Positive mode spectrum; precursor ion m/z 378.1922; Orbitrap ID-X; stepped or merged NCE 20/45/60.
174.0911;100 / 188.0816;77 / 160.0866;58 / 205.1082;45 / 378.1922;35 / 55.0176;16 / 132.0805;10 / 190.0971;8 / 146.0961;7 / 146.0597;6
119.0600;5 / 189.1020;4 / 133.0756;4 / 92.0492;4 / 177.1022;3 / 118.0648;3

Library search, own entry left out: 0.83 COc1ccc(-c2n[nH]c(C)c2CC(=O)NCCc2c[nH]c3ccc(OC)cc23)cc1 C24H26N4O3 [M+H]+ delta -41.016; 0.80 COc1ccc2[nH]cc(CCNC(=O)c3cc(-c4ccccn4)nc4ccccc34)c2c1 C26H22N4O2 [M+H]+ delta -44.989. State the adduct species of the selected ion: [M+H]+. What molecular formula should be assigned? C21H23N5O2. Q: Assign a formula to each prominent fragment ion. 188.0816 C10H10N3O+; 174.0911 C11H12NO+; 160.0866 C9H10N3+. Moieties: amide, lactam, benzene ring, pyridine, pyrazole. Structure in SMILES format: c1(C)nn(C)c2nc(C)c(C(=O)NC(C)c3ccc4c(c3)CCC(=O)N4)cc12.
